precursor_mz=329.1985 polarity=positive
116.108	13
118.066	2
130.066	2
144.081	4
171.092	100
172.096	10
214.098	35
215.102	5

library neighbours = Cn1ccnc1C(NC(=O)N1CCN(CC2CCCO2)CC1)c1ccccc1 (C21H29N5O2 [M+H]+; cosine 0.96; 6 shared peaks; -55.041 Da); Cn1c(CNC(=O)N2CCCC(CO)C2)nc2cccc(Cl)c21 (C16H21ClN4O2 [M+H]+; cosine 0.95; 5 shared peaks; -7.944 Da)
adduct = [M+H]+
candidate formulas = C13H27F3N4S (+1.1 ppm), C18H24N4O2 (+4.0 ppm), C14H30ClFN2O3 (-5.1 ppm), C11H21FN10O (+8.7 ppm), C12H29FN4O3S (-9.8 ppm); 27 CHNOPSFCl formulas within 10 ppm
formula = C18H24N4O2
fragments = 214.098 C12H12N3O+, 171.092 C11H11N2+, 116.108 C6H14NO+
smiles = CC1(C)CN(C(=O)NCCc2ccn(-c3ccccc3)n2)CCO1
instrument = Bruker timsTOF Pro 2
collision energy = 40 eV
ccs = 179.0
